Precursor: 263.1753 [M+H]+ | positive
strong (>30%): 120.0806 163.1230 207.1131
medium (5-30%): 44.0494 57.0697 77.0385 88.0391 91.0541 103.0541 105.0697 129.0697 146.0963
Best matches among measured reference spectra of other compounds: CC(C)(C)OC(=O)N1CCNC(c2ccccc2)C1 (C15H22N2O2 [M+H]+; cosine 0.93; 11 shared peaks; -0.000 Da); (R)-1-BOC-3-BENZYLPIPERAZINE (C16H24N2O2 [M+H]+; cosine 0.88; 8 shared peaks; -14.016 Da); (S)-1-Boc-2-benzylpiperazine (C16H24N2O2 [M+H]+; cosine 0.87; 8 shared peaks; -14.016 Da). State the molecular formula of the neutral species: C15H22N2O2. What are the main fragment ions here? 207.1131 C11H15N2O2+, 163.1230 C10H15N2+, 146.0963 C10H12N+, 129.0697 C10H9+, 120.0806 C8H10N+, 103.0541 C8H7+, 88.0391 C3H6NO2+, 44.0494 C2H6N+. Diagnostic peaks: 91.0541 = benzyl/tropylium, 77.0385 = phenyl, 57.0697 = butyl cation. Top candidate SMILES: CC(C)(C)OC(=O)N1CCNCC1c1ccccc1. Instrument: Orbitrap ID-X, MSn scans merged into one pseudo-MS2. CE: merged NCE 15/20/40/60.
